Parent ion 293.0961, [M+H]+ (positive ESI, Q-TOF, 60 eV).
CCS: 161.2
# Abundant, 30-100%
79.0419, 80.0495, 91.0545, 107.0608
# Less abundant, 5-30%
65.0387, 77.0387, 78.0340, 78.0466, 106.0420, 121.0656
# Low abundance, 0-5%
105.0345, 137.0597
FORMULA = C14H16N2O3S
SMILES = COc1ccc(S(=O)(=O)N(C)c2ccccn2)c(C)c1
NAME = 4-methoxy-N,2-dimethyl-N-(pyridin-2-yl)benzene-1-sulfonamide
